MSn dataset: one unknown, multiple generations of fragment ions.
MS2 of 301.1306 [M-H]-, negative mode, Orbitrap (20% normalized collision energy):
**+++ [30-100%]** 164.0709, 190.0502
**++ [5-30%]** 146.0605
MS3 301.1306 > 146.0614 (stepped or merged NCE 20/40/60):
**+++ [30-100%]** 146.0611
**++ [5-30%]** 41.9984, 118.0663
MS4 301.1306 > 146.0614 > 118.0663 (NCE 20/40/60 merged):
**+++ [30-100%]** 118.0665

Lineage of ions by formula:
C15H17N4O3- -(C6H9N3O2)-> C9H8NO- -(CO)-> C8H8N-
Q: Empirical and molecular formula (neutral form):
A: C15H18N4O3
Q: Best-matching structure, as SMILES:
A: CCn1ccc(NC(=O)Nc2cccc(CCC(=O)O)c2)n1
